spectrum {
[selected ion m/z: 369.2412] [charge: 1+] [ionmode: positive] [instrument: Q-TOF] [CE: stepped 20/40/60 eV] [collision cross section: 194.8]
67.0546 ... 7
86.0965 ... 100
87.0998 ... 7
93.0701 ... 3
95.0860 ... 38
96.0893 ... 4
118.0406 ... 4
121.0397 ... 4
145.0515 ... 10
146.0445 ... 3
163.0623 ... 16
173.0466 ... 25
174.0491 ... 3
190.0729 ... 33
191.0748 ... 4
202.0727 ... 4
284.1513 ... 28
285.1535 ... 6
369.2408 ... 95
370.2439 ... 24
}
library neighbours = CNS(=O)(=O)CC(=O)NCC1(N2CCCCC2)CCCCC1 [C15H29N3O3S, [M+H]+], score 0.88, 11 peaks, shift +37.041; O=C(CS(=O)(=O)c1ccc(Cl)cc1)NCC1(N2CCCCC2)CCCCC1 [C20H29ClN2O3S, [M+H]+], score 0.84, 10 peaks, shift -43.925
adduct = [M+H]+
neutral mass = 368.2325
candidate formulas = C17H29FN6O2 (+0.9 ppm), C14H30F2N6O3 (-2.2 ppm), C22H31F3O (+3.3 ppm), C20H28N6O (+4.0 ppm); 36 CHNOPSFCl formulas within 10 ppm
formula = C20H28N6O
fragments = 190.0729 C8H8N5O+, 95.0860 C7H11+, 86.0965 C5H12N+
rdbe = 10
name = N-{[1-(piperidin-1-yl)cyclohexyl]methyl}-2-(1H-1,2,4-triazol-1-yl)pyridine-4-carboxamide
smiles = O=C(NCC1(N2CCCCC2)CCCCC1)c1ccnc(-n2cncn2)c1
